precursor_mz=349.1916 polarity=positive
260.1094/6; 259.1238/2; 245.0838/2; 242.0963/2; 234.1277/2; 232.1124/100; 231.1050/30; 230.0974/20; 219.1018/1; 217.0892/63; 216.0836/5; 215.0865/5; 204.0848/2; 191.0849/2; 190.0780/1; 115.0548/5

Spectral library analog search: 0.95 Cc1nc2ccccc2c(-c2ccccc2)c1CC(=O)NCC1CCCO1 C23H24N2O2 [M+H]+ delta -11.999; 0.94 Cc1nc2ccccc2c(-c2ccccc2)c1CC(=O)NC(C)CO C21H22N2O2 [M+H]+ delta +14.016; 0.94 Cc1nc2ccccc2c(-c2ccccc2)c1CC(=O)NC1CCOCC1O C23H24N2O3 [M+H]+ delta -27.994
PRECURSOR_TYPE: [M+H]+
Formula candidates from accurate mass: C22H24N2O2 (+1.6 ppm), C14H25F5N2O2 (+2.0 ppm), C19H28ClF3 (+3.3 ppm), C20H23F3N2 (+8.6 ppm), C18H20N8 (+9.3 ppm); 42 CHNOPSFCl formulas within 10 ppm
Provide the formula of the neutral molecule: C22H24N2O2
Peak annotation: 232.1124 C17H14N+; 231.1050 C17H13N+; 217.0892 C16H11N+
Connectivity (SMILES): Cc1nc2ccccc2c(-c2ccccc2)c1CC(=O)NC(C)CCO
Chemical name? N-(4-hydroxybutan-2-yl)-2-(2-methyl-4-phenylquinolin-3-yl)acetamide
Instrument: Bruker timsTOF Pro 2
CE: 60 eV
Collision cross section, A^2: 184.1
